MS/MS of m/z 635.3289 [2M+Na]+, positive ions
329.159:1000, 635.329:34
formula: C15H22N4O3
precursor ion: C30H44N8NaO6+
fragments: 329.159 C15H22N4NaO3+
instrument: Bruker timsTOF Pro 2
collision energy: 20 eV
ccs: 250.0
